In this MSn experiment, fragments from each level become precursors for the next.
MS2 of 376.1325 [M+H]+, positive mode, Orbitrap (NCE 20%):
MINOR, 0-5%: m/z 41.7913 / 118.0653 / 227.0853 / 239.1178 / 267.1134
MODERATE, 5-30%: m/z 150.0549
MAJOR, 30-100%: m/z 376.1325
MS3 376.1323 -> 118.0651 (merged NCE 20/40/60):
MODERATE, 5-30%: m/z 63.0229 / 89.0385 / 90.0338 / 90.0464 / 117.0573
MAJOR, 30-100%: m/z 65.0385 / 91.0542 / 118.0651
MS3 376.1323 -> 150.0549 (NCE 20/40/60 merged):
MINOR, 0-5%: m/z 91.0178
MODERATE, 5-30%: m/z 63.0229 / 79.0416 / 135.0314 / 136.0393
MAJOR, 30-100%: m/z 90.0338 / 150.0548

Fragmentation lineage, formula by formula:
C18H22N3O4S+ -(C10H14N2O4S)-> C8H8N+
C18H22N3O4S+ -(C10H14N2O2S)-> C8H8NO2+
Formula: C18H21N3O4S
Smiles: c1(OC)ccc(CC(=O)N2CCc3ccc(S(=O)(=O)NCC)cc32)nc1
